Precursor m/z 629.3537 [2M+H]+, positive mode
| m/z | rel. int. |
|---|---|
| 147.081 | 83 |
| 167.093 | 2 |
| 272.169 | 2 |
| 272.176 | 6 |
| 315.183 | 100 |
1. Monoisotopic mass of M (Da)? 314.1743
2. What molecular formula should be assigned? C17H22N4O2
3. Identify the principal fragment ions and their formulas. 315.183 C17H23N4O2+, 272.176 C16H22N3O+, 147.081 C10H11O+
4. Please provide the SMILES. CC(C)c1ccc(C(=O)N2CCC(c3nnc(N)o3)CC2)cc1
5. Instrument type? Bruker timsTOF Pro 2
6. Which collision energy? 40 eV
7. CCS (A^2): 254.1
